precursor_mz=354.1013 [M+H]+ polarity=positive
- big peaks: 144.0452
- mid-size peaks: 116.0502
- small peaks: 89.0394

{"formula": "C19H16ClN3O2", "smiles": "O=C(NC1CCN(c2cccc(Cl)c2)C1=O)c1ccc2cc[nH]c2c1", "instrument": "Bruker timsTOF Pro 2", "collision_energy": "40 eV", "ccs": "189.4"}
